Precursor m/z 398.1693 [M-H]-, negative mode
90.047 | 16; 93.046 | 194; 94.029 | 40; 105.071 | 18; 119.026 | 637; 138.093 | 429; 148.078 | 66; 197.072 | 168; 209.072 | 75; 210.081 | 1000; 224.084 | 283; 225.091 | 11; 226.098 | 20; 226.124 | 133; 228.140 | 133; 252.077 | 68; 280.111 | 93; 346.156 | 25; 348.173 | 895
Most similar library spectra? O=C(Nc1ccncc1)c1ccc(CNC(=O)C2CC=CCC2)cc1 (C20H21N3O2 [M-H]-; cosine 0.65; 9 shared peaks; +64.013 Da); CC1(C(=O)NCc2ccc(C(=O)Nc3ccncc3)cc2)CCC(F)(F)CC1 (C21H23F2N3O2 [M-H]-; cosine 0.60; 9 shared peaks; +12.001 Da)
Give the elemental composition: C22H23F2N3O2
Q: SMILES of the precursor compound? O=C(Nc1ccncc1)c1ccc(CNC(=O)C2CCCC3(C2)CC3(F)F)cc1
Which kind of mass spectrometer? Bruker timsTOF Pro 2
Which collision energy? 60 eV
Collision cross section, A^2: 212.6
